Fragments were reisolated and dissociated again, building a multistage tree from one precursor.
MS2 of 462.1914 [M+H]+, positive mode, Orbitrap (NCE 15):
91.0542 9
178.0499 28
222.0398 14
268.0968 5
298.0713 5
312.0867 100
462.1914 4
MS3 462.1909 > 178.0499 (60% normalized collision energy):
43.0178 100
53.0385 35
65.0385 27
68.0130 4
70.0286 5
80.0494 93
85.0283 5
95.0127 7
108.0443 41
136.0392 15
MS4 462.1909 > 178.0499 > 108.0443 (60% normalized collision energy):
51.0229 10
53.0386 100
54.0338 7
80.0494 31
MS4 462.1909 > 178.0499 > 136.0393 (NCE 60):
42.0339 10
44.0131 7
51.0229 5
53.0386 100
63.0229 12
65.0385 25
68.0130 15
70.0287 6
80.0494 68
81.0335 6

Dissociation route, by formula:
C27H28NO6+ -(C18H20O3)-> C9H8NO3+ -(C2H2O)-> C7H6NO2+
Formula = C27H27NO6
Smiles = CCCCOc1ccccc1C1C(C(=O)OCc2ccccc2)=C(N)Oc2cc(C)oc(=O)c21
